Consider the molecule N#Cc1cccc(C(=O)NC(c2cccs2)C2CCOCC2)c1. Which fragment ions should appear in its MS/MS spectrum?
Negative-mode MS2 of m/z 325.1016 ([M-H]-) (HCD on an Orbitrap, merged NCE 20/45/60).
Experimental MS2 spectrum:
# +++, over 30%
325.101 [C18H17N2O2S-]
# ++, 5 to 30%
240.036 [C13H8N2OS-], 102.034 [C7H4N-], 82.996 [C4H3S-], 41.998 [CNO-]
# +, up to 5%
241.098 [C14H13N2O2-], 211.088 [C13H11N2O-], 110.061 [C6H8NO-]
